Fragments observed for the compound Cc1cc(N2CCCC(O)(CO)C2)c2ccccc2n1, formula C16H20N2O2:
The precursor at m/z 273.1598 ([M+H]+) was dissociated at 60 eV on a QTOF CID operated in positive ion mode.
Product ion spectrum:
{131.073[0.103]  143.073[0.460] [C10H9N+]  158.084[0.201] [C10H10N2+]  159.092[0.250] [C10H11N2+]  170.084[0.417] [C11H10N2+]  171.092[1.000] [C11H11N2+]  183.092[0.111] [C12H11N2+]  185.108[0.213] [C12H13N2+]  197.107[0.114] [C13H13N2+]  227.119[0.106] [C14H15N2O+]}
